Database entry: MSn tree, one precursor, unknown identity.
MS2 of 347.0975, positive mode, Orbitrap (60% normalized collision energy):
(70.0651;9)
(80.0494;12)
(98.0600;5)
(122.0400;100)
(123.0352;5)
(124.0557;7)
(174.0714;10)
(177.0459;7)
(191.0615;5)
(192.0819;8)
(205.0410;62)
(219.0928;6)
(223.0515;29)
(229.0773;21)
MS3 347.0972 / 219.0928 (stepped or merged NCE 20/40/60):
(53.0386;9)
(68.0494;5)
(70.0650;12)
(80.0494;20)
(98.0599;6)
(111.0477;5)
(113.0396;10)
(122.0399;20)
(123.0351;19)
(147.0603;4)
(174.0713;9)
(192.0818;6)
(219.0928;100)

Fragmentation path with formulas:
C16H16FN4O2S+, minus C4H4N2OS gives C12H12FN2O+
How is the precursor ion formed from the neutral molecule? [M+H]+. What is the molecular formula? C16H15FN4O2S. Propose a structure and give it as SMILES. CCCOc1cn(-c2ccc(F)cc2)nc1C(=O)Nc1nccs1.
